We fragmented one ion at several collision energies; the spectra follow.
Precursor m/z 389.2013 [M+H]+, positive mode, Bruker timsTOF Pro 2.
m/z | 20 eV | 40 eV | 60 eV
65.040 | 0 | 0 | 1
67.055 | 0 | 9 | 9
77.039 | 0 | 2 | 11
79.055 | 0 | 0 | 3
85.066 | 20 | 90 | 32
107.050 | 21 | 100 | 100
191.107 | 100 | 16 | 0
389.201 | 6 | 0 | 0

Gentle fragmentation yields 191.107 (C12H15O2+) as the main ion, while stronger fragmentation makes 107.050 (C7H7O+) the main ion.
Give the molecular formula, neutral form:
C20H28N4O2S
What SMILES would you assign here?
CCc1nsc(N2CCN(Cc3ccc(OCC4CCCO4)cc3)CC2)n1
